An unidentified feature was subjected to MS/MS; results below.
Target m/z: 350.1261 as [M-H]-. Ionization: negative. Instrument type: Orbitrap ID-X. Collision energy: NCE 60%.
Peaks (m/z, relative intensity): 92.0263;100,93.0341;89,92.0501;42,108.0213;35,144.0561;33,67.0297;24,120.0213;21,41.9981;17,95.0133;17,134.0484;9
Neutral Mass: 351.1331
Precursor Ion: C18H16N5O3-
Fragments: 144.0561 C8H6N3-, 93.0341 C6H5O-, 92.0501 C6H6N-
Diagnostic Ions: 41.9981 = cyanate
Formula: C18H17N5O3
Rdbe: 13
Groups: amide, benzene ring, pyridine, imidazole
Smiles: NC(=O)COc1ccc(C(=O)NCc2ccnc(-n3ccnc3)c2)cc1
